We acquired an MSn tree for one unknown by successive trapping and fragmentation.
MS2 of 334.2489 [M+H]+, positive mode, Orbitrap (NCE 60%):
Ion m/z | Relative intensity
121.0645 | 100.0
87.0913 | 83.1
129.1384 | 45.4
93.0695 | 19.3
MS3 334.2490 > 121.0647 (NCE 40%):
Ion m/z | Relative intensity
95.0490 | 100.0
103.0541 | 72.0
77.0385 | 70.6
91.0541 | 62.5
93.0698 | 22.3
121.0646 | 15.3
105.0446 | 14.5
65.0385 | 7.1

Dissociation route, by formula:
C19H32N3O2+ -(C11H23N3O)-> C8H9O+
Formula	C19H31N3O2
Smiles	CC(C)Oc1ccc(C(C)NC(=O)N2CCN(C(C)C)CC2)cc1
